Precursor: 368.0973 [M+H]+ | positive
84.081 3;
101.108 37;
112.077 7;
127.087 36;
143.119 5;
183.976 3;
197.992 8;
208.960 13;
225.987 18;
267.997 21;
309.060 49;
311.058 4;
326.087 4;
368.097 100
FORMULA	C16H22BrN3O2
GROUPS	amide; primary amine; benzene ring; pyrrolidine; aryl bromide
SMILES	CC(=O)NC(CC(=O)N1CCC(CN)C1)c1ccc(Br)cc1
NAME	N-{3-[3-(aminomethyl)pyrrolidin-1-yl]-1-(4-bromophenyl)-3-oxopropyl}acetamide
INSTRUMENT	Bruker timsTOF Pro 2
COLLISION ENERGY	20 eV
CCS	182.1
